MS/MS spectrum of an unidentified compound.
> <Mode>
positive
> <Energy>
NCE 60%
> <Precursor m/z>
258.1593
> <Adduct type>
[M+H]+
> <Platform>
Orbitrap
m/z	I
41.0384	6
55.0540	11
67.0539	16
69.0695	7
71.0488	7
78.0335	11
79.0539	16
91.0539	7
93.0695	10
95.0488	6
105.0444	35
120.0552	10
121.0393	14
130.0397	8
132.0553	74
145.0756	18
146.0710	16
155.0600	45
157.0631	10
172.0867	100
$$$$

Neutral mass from [M+H]+: 258.1593 - 1.0073 = 257.1520 Da.
Exam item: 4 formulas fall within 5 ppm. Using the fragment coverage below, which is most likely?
C10H19F4N3 +2.0 ppm, 8%
C8H16FN9 +2.9 ppm, 70%
C15H19N3O -3.1 ppm, 100%
With C15H19N3O, the peak at m/z 71.0488 becomes C4H7O+; with C8H16FN9 it stays unassigned.
C15H19N3O is favoured by the fragmentation data (-3.1 ppm; RDBE 8).
Formulas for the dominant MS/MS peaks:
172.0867 C10H10N3+, loss of C5H10O
155.0600 C10H7N2+, loss of C5H13NO
146.0710 C8H8N3+, loss of C7H12O
145.0756 C9H9N2+, loss of C6H11NO
132.0553 C7H6N3+, loss of C8H14O
105.0444 C6H5N2+, loss of C9H15NO
79.0539 C6H7+, loss of C9H13N3O
Cleavage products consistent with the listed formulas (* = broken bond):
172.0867 *C1CCCN1c1ncccc1C#N
146.0710 *CCN(*)c1ncccc1C#N
145.0756 *c1cccnc1N1CCCC1*
132.0553 *CN(*)c1ncccc1C#N
Formula C15H19N3O - structure O1CCCC(C2CCCN2c2ncccc2C#N)C1.
